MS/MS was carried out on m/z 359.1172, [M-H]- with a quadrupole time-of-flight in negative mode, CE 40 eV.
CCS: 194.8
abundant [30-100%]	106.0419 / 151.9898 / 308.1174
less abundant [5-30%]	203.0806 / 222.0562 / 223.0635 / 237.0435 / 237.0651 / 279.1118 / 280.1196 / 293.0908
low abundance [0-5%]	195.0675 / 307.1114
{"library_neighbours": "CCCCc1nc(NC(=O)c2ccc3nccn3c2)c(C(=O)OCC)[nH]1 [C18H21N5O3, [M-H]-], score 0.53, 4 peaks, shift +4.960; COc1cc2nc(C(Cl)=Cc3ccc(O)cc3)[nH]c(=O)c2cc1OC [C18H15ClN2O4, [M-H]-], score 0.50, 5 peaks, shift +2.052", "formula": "C19H21ClN2O3", "rdbe": "10", "name": "N-{2-chloro-5-[(propan-2-yl)carbamoyl]phenyl}-3-methoxy-4-methylbenzamide", "smiles": "Clc1ccc(C(=O)NC(C)C)cc1NC(=O)c1ccc(C)c(OC)c1"}
